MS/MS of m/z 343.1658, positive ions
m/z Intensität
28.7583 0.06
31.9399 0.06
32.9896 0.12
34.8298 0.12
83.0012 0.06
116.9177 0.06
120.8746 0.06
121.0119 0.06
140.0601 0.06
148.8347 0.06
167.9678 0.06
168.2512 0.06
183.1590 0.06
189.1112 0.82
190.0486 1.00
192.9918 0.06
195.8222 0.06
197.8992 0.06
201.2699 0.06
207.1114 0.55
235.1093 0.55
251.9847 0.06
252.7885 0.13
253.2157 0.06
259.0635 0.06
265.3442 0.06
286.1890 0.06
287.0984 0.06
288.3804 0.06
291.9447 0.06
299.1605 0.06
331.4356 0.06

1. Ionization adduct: [M+H]+
2. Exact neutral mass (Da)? 342.1580
3. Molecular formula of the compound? C19H22N2O4
4. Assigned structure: Cc1ccc(OCc2ccc(C(=O)N3CCCC(C(N)=O)C3)o2)cc1
5. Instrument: Bruker timsTOF Pro 2
6. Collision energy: 20/40/60 eV combined
7. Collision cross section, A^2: 259.6
